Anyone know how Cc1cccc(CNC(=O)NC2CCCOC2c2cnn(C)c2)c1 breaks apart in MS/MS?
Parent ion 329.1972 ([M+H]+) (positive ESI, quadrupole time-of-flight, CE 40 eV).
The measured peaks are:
165.1033:999[C9H13N2O+] 95.0613:664[C5H7N2+] 137.0719:290[C7H9N2O+] 105.0709:229[C8H9+] 109.0768:122[C6H9N2+] 83.0494:78[C5H7O+] 83.0609:68[C4H7N2+] 121.0768:63[C7H9N2+] 164.1188:61[C9H14N3+] 182.1290:49[C9H16N3O+] 147.0925:48[C9H11N2+] 123.0794:41 105.0343:41 123.0560:38[C6H7N2O+] 135.0923:35[C8H11N2+] 124.0771:28[C7H10NO+]
Collision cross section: 182.8
